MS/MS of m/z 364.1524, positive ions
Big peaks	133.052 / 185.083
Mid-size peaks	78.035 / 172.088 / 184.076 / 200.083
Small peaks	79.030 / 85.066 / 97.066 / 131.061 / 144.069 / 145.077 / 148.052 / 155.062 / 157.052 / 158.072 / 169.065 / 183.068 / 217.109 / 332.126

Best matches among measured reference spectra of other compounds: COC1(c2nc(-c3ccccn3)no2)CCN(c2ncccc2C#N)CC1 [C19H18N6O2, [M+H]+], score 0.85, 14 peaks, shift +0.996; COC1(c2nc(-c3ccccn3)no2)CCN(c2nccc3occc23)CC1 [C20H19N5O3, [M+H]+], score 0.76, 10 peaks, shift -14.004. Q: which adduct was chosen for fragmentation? [M+H]+. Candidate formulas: C13H20F3N7S (-0.5 ppm), C18H17N7O2 (+2.1 ppm), C23H19F2NO (+4.6 ppm); 81 CHNOPSFCl formulas within 10 ppm. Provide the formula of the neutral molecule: C18H17N7O2. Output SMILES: COC1(c2nc(-c3ccccn3)no2)CCN(c2nccnc2C#N)CC1. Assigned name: 3-{4-methoxy-4-[3-(pyridin-2-yl)-1,2,4-oxadiazol-5-yl]piperidin-1-yl}pyrazine-2-carbonitrile. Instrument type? Bruker timsTOF Pro 2. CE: 40 eV. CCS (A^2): 179.8.
